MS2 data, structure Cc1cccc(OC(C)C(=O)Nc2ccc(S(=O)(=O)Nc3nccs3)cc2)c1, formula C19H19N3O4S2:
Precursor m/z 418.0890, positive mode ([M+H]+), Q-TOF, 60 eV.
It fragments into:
strong (>30%): 135.081 [C9H11O+] 119.073 [C8H9N+] 118.065 [C8H8N+] 117.058 [C8H7N+] 91.054 [C7H7+]
medium (5-30%): 211.099 196.076 193.089 147.068 [C9H9NO+] 146.061 [C9H8NO+] 132.045 [C8H6NO+] 128.050 [C9H6N+] 116.050 [C8H6N+] 108.045 107.086 [C8H11+] 104.050 [C7H6N+] 101.017 [C3H5N2S+] 100.009 [C3H4N2S+] 78.034 77.039 [C6H5+]
